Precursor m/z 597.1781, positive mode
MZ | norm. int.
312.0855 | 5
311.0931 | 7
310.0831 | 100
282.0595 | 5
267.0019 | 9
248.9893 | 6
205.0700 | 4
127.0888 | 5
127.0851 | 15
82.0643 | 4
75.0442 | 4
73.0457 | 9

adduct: [2M+Na]+
neutral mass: 287.0940
formula: C11H17N3O4S
fragments: 310.0831 C11H17N3NaO4S+; 82.0643 C5H8N+
smiles: O=C(c1cc(C)on1)N1CCCC(NS(C)(=O)=O)C1
name: N-[1-(5-methyl-1,2-oxazole-3-carbonyl)piperidin-3-yl]methanesulfonamide
instrument: Bruker timsTOF Pro 2
collision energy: 60 eV
ccs: 219.8
